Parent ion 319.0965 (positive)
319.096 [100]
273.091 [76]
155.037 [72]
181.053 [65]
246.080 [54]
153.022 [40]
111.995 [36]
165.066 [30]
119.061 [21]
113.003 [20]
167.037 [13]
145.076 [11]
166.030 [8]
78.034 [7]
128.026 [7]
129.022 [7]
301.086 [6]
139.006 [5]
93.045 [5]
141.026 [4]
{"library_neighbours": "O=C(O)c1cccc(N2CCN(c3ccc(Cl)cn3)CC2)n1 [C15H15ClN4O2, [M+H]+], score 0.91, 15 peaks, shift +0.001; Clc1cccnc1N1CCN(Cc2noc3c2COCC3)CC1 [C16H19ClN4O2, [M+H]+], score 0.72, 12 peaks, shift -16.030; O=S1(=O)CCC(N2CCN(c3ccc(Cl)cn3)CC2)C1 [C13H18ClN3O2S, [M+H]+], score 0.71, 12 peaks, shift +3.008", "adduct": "[M+H]+", "formula": "C15H15ClN4O2", "fragments": "273.091 C14H14ClN4+, 181.053 C9H10ClN2+, 155.037 C7H8ClN2+", "rdbe": "10", "groups": "carboxylic acid, pyridine, piperazine, aryl chloride", "smiles": "O=C(O)c1cccc(N2CCN(c3ncccc3Cl)CC2)n1", "instrument": "Bruker timsTOF Pro 2", "collision_energy": "stepped 20/40/60 eV", "ccs": "172.5"}
